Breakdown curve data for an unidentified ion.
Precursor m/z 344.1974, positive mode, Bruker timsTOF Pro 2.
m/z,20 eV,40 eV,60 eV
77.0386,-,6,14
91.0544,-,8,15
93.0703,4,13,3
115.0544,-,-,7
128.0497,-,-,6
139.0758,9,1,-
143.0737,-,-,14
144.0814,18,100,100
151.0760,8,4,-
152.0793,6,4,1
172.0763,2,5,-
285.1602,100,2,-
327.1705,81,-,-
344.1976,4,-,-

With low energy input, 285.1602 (C17H21N2O2+) is the prominent product ion; with high energy input, 144.0814 (C10H10N+) is.
ADDUCT: [M+H]+
FRAGMENTS: 327.1705 C19H23N2O3+; 285.1602 C17H21N2O2+; 144.0814 C10H10N+; 143.0737 C10H9N+; 93.0703 C7H9+; 91.0544 C7H7+; 77.0386 C6H5+
FORMULA: C19H25N3O3
SMILES: C(=O)(Cn1cc(C)c2ccccc21)NC(CC(N)=O)C1CCOCC1
